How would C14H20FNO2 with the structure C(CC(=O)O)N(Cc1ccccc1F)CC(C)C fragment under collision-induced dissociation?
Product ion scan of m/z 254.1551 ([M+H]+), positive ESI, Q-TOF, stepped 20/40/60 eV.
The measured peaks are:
S (over 30%) at m/z 109.045 [C7H6F+].
M (5 to 30%) at m/z 254.156 [C14H21FNO2+] 194.135 [C12H17FN+] 83.029.
W (up to 5%) at m/z 144.103 [C7H14NO2+] 86.097 [C5H12N+].
Ion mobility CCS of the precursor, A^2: 152.9
